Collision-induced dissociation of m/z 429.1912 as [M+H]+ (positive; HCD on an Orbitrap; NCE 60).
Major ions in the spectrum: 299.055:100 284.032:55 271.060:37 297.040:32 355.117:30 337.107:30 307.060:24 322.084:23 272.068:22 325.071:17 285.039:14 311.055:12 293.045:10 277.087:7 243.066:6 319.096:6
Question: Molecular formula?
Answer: C24H28O7
Question: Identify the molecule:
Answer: Cratoxylone
Question: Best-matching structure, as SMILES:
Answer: COc1c(O)cc2oc3cc(O)c(CCC(C)(C)O)c(O)c3c(=O)c2c1CC=C(C)C
Question: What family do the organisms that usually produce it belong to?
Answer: Clusiaceae
